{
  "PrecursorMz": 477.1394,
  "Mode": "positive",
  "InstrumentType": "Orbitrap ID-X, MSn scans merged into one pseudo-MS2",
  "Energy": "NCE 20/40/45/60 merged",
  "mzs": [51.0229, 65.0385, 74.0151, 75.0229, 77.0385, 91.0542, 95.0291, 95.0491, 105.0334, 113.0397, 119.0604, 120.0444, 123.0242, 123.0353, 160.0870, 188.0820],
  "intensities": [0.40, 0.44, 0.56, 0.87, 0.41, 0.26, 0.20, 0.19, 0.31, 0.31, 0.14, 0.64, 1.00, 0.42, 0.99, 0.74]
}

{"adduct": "[M+H]+", "fragments": "160.0870 C9H10N3+, 123.0242 C7H4FO+, 75.0229 C6H3+", "diagnostic_ions": "105.0334 = benzoyl, 77.0385 = phenyl", "formula": "C25H21FN4O3S", "rdbe": "17", "groups": "amide, ketone, methoxy, thioether, benzene ring, aryl fluoride", "smiles": "c1(-n2c(CNC(=O)c3ccccc3F)nnc2SCC(=O)c2ccccc2)ccccc1OC"}
